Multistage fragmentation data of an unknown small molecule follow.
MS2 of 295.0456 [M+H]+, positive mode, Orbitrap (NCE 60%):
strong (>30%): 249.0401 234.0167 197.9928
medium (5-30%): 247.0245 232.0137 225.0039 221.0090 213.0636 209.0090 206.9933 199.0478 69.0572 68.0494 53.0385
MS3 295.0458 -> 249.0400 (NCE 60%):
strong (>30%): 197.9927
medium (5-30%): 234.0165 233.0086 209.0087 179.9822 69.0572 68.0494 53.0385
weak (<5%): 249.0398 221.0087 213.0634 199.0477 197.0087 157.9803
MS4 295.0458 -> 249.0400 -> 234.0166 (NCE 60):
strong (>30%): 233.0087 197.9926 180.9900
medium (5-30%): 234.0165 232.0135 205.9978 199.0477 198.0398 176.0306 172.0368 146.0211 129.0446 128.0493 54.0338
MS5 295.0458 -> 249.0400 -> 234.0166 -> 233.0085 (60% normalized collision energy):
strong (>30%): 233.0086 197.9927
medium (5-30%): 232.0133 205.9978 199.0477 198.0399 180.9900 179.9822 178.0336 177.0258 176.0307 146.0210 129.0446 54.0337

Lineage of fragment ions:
C11H11ClF3N2O2+ -(CH2O2)-> C10H9ClF3N2+ -(CH3)-> C9H6ClF3N2+ -(H)-> C9H5ClF3N2+
1. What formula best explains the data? C11H10ClF3N2O2
2. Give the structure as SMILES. O=C(O)C1CCCN1c1ncc(C(F)(F)F)cc1Cl
